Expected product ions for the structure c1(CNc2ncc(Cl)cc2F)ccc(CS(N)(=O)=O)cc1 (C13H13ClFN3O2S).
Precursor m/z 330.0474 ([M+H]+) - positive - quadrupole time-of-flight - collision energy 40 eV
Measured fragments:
78.0469 4
91.0547 10
103.0549 8
104.0624 100
119.0495 14
119.0735 8
129.9859 7
147.0125 5
156.9967 10
159.0122 15
184.0432 16
249.0595 18
Ion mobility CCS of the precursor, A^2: 164.7
